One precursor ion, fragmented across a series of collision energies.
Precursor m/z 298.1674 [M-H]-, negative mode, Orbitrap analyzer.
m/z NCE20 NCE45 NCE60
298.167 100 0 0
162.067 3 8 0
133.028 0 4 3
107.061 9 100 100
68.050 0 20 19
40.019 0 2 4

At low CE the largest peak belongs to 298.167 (C16H20N5O-); by high CE, 107.061 (C6H7N2-) is largest.
1. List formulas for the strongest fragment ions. 107.061 C6H7N2-
2. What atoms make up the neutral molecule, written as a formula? C16H21N5O
3. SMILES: CCCc1nccnc1NC(=O)c1cc(C2CC2)nn1CC
